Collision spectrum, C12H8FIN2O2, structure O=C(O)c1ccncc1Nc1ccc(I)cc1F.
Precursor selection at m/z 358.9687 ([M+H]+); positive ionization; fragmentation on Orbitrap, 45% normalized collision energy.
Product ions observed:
358.9692;5 / 314.9791;4 / 232.0643;8 / 220.0643;8 / 214.0536;100 / 188.0743;37 / 186.0587;8 / 78.0335;5
